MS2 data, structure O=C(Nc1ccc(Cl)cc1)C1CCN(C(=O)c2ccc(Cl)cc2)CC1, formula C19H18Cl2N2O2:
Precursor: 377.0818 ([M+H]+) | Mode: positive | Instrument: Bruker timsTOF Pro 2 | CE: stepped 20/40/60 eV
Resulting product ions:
138.995=1.00(C7H4ClO+) 111.000=0.35(C6H4Cl+) 377.082=0.26(C19H19Cl2N2O2+) 222.069=0.23(C12H13ClNO+) 250.064=0.23(C13H13ClNO2+) 75.023=0.02(C6H3+) 178.043=0.02(C10H9ClN+)
CCS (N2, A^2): 194.1
